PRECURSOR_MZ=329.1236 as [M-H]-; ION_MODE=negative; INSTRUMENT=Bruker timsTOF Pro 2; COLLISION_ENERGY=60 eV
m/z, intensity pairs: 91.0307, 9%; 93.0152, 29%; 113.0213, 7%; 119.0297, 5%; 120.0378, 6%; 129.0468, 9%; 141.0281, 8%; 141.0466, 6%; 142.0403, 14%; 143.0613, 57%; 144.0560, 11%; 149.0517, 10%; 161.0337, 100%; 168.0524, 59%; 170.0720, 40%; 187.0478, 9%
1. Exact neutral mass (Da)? 330.1304
2. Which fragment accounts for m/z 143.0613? C9H7N2-
3. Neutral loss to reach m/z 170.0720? C4H8F3NO2
4. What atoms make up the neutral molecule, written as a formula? C14H17F3N4O2
5. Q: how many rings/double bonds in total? 7
6. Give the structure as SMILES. CCN1CN(C(=O)C2CCc3[nH]nc(C(F)(F)F)c3C2)CC1=O
